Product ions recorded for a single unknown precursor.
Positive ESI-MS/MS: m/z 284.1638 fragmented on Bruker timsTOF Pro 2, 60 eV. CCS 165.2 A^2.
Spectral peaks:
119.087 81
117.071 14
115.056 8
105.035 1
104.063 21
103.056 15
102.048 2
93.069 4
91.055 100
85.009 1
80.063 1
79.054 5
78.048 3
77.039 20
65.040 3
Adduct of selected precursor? [M+H]+. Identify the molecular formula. C18H21NO2. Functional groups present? carboxylic acid; secondary amine; benzene ring. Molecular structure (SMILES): Cc1ccc(CNC(Cc2ccccc2)C(=O)O)c(C)c1. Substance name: 2-{[(2,4-dimethylphenyl)methyl]amino}-3-phenylpropanoic acid.
